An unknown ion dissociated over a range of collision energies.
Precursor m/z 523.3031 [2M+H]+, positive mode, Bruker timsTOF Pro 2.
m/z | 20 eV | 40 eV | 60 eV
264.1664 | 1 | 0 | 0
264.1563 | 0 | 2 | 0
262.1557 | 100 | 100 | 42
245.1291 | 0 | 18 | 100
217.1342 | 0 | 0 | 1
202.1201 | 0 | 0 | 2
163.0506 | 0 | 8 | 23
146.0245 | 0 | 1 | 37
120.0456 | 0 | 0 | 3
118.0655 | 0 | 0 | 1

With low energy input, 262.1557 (C14H20N3O2+) is the prominent product ion; with high energy input, 245.1291 (C14H17N2O2+) is.
Fragments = 262.1557 C14H20N3O2+; 245.1291 C14H17N2O2+; 163.0506 C8H7N2O2+; 146.0245 C8H4NO2+
Formula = C14H19N3O2
Smiles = CC1CCCN(C(=O)c2cccc(NC(N)=O)c2)C1
Name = [3-(3-methylpiperidine-1-carbonyl)phenyl]urea
